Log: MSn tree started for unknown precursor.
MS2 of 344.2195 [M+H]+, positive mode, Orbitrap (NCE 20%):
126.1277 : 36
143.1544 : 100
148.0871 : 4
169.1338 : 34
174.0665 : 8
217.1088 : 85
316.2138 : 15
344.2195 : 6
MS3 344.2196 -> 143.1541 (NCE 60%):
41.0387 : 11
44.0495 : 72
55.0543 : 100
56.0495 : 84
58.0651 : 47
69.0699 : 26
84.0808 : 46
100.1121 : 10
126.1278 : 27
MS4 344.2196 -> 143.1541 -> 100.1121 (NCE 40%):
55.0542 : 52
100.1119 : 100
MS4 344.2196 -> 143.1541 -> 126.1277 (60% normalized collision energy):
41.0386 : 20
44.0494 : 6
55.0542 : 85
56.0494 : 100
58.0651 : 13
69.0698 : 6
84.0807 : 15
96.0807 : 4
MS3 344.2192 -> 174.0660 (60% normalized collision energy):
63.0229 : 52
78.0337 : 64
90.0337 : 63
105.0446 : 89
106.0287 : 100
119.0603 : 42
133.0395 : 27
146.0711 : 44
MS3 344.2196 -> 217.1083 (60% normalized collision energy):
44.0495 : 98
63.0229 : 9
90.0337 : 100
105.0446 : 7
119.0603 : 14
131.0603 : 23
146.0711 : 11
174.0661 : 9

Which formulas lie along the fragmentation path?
C17H26N7O+ -(C9H7N5O)-> C8H19N2+ -(C2H5N)-> C6H14N+
C17H26N7O+ -(C9H7N5O)-> C8H19N2+ -(H3N)-> C8H16N+
C17H26N7O+ -(C8H18N4)-> C9H8N3O+
FORMULA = C17H25N7O
SMILES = Cc1nnnn1-c1cccc(NC(=O)NCCN2CCC(C)CC2)c1
